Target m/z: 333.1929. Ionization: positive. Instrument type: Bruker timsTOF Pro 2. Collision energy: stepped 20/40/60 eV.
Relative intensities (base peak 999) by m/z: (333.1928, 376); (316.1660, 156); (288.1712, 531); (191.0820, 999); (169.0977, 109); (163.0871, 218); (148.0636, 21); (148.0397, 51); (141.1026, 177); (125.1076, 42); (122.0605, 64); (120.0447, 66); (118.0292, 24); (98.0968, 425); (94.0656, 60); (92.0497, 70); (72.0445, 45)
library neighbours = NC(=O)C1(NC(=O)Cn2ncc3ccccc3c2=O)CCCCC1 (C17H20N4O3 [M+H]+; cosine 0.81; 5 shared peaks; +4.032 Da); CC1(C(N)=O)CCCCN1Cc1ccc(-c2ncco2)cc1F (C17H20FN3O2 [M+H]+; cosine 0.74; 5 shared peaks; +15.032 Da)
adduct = [M+H]+
candidate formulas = C12H27F3N4OS (-0.4 ppm), C17H24N4O3 (+2.4 ppm), C17H24F4N2 (-5.8 ppm); 25 CHNOPSFCl formulas within 10 ppm
formula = C17H24N4O3
precursor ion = C17H25N4O3+
fragments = 288.1712 C16H22N3O2+; 191.0820 C10H11N2O2+; 98.0968 C6H12N+
groups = amide; pyridine; piperidine
smiles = Cc1nc(C(=O)N(C)C)ccc1C(=O)N1CCC(C)CC1C(N)=O
